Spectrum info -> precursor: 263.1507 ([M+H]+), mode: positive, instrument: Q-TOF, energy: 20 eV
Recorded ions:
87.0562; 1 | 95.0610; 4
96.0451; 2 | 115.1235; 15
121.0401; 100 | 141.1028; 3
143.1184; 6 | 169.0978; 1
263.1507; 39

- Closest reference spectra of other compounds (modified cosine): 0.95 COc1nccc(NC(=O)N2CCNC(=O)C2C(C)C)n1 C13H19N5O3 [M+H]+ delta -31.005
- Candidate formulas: C13H18N4O2 (+1.7 ppm), C10H19FN4O3 (-2.7 ppm), C11H23N2O3P (-4.6 ppm), C12H22O6 (+6.8 ppm); 8 CHNOPSFCl formulas within 10 ppm
- Identify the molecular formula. C13H18N4O2
- Parent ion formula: C13H19N4O2+
- Proposed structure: CC(C)C1C(=O)NCCN1C(=O)Nc1ccncc1
